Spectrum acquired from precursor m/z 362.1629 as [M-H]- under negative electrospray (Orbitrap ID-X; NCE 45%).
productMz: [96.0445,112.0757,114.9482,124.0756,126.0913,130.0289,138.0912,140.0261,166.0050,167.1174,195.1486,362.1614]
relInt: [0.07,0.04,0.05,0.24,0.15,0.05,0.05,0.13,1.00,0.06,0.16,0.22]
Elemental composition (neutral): C19H26ClN3O2
Structure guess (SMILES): c1cc(Cl)cc(NC(=O)N2CCC(CC(=O)N3CCCC3)CC2)c1C
Assigned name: N-(5-CHLORO-2-METHYLPHENYL)-4-[2-OXO-2-(PYRROLIDIN-1-YL)ETHYL]PIPERIDINE-1-CARBOXAMIDE
